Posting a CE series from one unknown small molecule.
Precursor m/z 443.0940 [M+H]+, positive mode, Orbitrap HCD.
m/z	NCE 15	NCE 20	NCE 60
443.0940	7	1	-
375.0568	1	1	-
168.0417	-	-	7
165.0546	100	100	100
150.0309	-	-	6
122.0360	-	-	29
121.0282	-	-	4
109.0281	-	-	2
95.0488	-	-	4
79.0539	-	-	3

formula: C21H19ClN4O3S
smiles: COc1cccc(C(=O)N(CCn2cccn2)c2nc3c(Cl)cccc3s2)c1OC
